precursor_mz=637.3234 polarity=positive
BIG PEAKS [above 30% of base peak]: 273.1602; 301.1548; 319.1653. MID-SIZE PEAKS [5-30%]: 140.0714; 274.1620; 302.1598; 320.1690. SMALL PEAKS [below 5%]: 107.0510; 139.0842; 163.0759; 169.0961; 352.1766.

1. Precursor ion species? [2M+H]+
2. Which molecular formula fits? C17H22N2O4
3. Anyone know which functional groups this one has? carboxylic acid; amide; lactam; benzene ring
4. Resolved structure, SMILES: CN1CCC(C(=O)NCC(C)(C(=O)O)c2ccccc2)CC1=O
5. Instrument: Bruker timsTOF Pro 2
6. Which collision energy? 40 eV
7. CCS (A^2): 243.3
